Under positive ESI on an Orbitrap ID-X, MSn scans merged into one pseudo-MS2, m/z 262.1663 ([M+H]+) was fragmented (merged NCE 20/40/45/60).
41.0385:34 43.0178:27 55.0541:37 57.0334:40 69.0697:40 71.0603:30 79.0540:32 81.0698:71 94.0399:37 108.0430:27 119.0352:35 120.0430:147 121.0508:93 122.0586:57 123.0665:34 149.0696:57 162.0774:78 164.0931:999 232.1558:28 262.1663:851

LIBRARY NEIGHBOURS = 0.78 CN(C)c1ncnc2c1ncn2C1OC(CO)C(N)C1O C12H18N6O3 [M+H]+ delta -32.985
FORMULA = C13H19N5O
SMILES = CN(C)c1ncnc2c1ncn2CC1CCCOC1
